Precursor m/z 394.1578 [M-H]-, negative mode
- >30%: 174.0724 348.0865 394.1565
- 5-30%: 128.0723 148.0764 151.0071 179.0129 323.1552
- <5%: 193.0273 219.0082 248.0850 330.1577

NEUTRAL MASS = 395.1645
FORMULA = C22H22FN3O3
FRAGMENTS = 174.0724 C11H9FN-, 148.0764 C9H10NO-
RDBE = 13
NAME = 4-[2-({1-[3-fluoro-4-(4-methyl-1H-pyrazol-1-yl)phenyl]ethyl}carbamoyl)ethyl]benzoic acid
SMILES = Cc1cnn(-c2ccc(C(C)NC(=O)CCc3ccc(C(=O)O)cc3)cc2F)c1
INSTRUMENT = Bruker timsTOF Pro 2
COLLISION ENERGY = 20/40/60 eV combined
CCS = 198.1
